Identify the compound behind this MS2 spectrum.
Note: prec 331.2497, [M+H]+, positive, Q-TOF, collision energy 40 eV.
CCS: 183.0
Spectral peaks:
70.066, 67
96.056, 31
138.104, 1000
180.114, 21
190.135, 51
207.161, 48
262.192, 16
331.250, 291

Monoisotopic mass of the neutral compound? 330.2420. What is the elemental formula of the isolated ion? C19H31N4O+. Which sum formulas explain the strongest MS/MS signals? 207.161 C11H19N4+, 190.135 C11H16N3+, 138.104 C7H12N3+, 96.056 C4H6N3+, 70.066 C4H8N+. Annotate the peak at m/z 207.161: C11H19N4+. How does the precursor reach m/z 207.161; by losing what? C8H12O. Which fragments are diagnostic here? 70.066 = pyrrolinium (proline/pyrrolidine immonium). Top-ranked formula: C19H30N4O. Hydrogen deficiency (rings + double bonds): 7. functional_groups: amide, pyrrolidine. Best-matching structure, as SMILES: CC(C)(CC(=O)N1CCCC1c1nnc2n1CCCCC2)C1CC1.
